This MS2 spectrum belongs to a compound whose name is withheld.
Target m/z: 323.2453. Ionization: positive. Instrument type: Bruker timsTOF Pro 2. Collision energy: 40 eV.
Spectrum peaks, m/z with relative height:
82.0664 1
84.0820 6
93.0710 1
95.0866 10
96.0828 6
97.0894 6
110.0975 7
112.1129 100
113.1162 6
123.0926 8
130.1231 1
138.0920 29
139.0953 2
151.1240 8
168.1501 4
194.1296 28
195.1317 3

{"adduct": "[M+H]+", "formula": "C17H30N4O2", "smiles": "Cc1nn(C)c(C)c1CCCNC(=O)N1CCCC1C(C)(C)O"}
